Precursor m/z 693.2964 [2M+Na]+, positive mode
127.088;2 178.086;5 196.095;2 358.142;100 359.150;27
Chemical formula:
C18H22FNO4
Parent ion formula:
C36H44F2N2NaO8+
Peak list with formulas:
358.142 C18H22FNNaO4+; 178.086 C10H12NO2+
Sum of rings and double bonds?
8
Detected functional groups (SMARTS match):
carboxylic acid, amide, benzene ring, aryl fluoride
Annotation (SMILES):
O=C(O)CCN(CC1CCCO1)C(=O)C1CCc2cc(F)ccc21
Which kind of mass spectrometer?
Bruker timsTOF Pro 2
CE:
40 eV
CCS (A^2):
247.9
